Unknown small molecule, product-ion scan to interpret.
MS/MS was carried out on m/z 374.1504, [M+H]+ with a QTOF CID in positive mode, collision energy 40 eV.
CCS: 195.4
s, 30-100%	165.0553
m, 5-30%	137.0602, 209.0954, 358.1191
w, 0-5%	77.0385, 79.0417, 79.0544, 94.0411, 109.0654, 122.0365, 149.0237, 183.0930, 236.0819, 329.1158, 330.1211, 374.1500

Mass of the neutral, [M+H]+ basis: 374.1504 - 1.0073 = 373.1431 Da
The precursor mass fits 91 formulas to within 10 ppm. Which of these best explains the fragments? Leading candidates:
C15H19N9OS -0.5 ppm, 100%
C22H19N3O3 +1.3 ppm, 100%
C19H20FN3O4 -1.8 ppm, 100%
C12H17F2N9O3 +2.4 ppm, 100%
Parsimony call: C22H19N3O3 (+1.3 ppm, RDBE 15) beats C15H19N9OS, which covers the fragments equally but needs more heteroatom kinds.
The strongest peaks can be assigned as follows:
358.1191 C21H16N3O3+, loss of CH4
236.0819 C14H10N3O+, loss of C8H10O2
165.0553 C9H9O3+, loss of C13H11N3
137.0602 C8H9O2+, loss of C14H11N3O
Cleavage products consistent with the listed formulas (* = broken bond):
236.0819 *C(=O)Nc1c(-c2ccccc2)nc2ccccn12
165.0553 *C(=O)c1ccc(OC)c(OC)c1
137.0602 *c1ccc(OC)c(OC)c1
Record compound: 3,4-dimethoxy-N-{2-phenylimidazo[1,2-a]pyridin-3-yl}benzamide [C22H19N3O3] n1c(-c2ccccc2)c(NC(=O)c2ccc(OC)c(OC)c2)n2ccccc12
